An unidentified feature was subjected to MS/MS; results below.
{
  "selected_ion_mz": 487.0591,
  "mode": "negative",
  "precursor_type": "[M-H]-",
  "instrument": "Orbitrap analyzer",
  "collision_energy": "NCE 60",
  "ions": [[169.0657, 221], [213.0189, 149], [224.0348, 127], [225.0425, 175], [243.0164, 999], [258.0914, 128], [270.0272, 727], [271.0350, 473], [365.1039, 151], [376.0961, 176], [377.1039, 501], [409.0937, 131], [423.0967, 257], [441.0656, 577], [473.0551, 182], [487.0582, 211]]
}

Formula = C25H16N2O7S
Name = PGAM1-IN-2
Smiles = O=c1c2cc([N+](=O)[O-])ccc2oc2cc(NS(=O)(=O)c3ccc(-c4ccccc4)cc3)cc(O)c12
